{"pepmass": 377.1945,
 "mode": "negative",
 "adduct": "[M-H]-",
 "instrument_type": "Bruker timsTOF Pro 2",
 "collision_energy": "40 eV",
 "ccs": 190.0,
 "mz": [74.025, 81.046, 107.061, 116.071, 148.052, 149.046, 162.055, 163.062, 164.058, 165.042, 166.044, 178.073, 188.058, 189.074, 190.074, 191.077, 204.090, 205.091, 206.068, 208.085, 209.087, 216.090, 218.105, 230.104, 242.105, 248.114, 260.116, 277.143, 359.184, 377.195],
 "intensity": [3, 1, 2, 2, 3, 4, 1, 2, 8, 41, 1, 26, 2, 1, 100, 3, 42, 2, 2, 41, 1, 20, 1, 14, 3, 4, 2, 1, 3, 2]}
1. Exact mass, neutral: 378.2016
2. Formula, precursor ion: C17H25N6O4-
3. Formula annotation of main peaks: 208.085 C8H10N5O2-; 204.090 C9H10N5O-; 190.074 C8H8N5O-
4. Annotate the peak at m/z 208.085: C8H10N5O2-
5. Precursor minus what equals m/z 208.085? C9H15NO2
6. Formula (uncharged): C17H26N6O4
7. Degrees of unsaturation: 8
8. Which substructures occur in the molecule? amide; morpholine; pyrazole; pyrimidine
9. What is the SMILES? c12nc(N3CCOC(C)(CNC(=O)COC(C)C)C3)[nH]c(=O)c1cnn2C
